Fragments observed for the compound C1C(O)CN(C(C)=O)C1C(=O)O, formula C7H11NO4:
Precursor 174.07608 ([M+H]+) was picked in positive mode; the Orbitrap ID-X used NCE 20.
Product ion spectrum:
No.|m/z|相対強度 [%]|帰属
1|43.01775|2|C2H3O+
2|68.04916|6|C4H6N+
3|86.05968|100|C4H8NO+
4|114.05463|2|C5H8NO2+
5|128.07022|60|C6H10NO2+
6|132.06520|71|C5H10NO3+
7|156.06516|5|C7H10NO3+
8|174.07591|11|C7H12NO4+
